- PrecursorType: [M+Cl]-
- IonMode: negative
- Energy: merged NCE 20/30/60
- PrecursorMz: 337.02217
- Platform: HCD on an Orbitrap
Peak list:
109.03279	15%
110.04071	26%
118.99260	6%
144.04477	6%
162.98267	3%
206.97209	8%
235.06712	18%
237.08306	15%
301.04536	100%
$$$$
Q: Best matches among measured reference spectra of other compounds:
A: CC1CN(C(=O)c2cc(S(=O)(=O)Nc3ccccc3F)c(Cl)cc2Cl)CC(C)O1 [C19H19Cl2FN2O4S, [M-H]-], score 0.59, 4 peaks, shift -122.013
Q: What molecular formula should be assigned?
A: C15H11FN2O2S
Q: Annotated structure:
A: O=S(=O)(Nc1cccc(F)c1)c1ccc2ncccc2c1
Q: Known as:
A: N-(3-fluorophenyl)quinoline-6-sulfonamide
